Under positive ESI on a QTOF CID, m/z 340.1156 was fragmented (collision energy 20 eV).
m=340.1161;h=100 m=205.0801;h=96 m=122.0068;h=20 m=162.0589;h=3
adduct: [M+H]+
formula: C15H21N3O2S2
fragments: 205.0801 C11H13N2S+, 122.0068 C6H4NS+
name: 5-{[4-(1,1-dioxo-1lambda6-thiomorpholin-4-yl)piperidin-1-yl]methyl}thiophene-3-carbonitrile
smiles: s1cc(C#N)cc1CN1CCC(N2CCS(=O)(=O)CC2)CC1
